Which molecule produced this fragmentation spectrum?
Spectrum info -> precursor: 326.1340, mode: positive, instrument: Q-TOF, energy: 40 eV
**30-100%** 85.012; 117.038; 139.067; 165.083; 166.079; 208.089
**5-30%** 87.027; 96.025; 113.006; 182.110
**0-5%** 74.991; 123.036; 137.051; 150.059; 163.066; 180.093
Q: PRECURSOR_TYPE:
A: [M+H]+
Q: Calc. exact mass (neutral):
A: 325.1260
Q: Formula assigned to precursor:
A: C15H21FN3O2S+
Q: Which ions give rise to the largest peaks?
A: 208.089 C10H11FN3O+; 182.110 C9H13FN3+; 166.079 C8H9FN3+; 165.083 C9H10FN2+; 139.067 C7H8FN2+; 117.038 C5H9OS+; 96.025 C5H3FN+; 87.027 C4H7S+
Q: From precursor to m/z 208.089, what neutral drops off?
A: C5H10OS
Q: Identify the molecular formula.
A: C15H20FN3O2S
Q: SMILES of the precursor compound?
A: COC1(C(=O)N2CCN(c3cccc(F)n3)CC2)CCSC1
Q: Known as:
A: 1-(6-fluoropyridin-2-yl)-4-(3-methoxythiolane-3-carbonyl)piperazine
